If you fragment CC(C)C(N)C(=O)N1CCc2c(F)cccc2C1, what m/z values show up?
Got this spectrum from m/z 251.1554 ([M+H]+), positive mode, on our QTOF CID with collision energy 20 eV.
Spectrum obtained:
strong (>30%): 152.0878
medium (5-30%): 72.0814 251.1557
CCS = 159.1
